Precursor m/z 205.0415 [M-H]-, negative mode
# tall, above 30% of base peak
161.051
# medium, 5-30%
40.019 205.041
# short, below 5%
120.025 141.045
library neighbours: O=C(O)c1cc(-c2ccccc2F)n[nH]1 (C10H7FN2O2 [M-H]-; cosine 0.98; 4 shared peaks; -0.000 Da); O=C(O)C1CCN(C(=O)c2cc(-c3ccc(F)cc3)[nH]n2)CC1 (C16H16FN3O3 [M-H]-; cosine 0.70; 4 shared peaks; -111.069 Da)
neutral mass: 206.0492
candidate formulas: C7H11ClF4 (+1.1 ppm), C10H7FN2O2 (-1.8 ppm), C13H6N2O (+3.7 ppm), C11H11O2P (-4.3 ppm); 5 CHNOPSFCl formulas within 5 ppm
formula: C10H7FN2O2
precursor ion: C10H6FN2O2-
smiles: O=C(O)c1cc(-c2ccc(F)cc2)n[nH]1
instrument: Orbitrap ID-X
collision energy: NCE 15%
